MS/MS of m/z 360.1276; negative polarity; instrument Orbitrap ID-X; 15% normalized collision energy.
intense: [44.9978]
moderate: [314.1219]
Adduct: [M+HCOO]-
Formula: C18H21NO2S
Fragments: 314.1219 C18H20NO2S-
Groups: amide; alcohol; thioether; benzene ring
Smiles: CSc1ccc(C(O)CNC(=O)Cc2cccc(C)c2)cc1
